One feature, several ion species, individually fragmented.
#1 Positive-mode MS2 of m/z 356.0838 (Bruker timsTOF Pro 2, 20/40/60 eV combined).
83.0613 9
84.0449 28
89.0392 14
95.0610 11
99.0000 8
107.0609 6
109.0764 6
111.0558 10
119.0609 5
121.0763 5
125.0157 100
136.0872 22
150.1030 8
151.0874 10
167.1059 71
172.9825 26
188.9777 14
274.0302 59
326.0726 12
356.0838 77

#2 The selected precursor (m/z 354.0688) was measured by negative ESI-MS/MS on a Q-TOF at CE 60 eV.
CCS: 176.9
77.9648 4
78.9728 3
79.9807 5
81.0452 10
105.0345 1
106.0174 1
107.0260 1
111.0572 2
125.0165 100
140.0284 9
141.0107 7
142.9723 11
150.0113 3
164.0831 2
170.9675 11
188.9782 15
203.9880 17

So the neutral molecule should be 355.0765 from 356.0838 as [M+H]+, 355.0761 from 354.0688 as [M-H]-.
formula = C15H18ClN3O3S
fragments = from the [M-H]- precursor, 188.9782 C7H6ClO2S-, 170.9675 C7H4ClOS-, 142.9723 C6H4ClS-, 125.0165 C7H6Cl-, 81.0452 C4H5N2-
smiles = Cc1cc(Cl)ccc1S(=O)(=O)NC1CCOC1c1cnn(C)c1
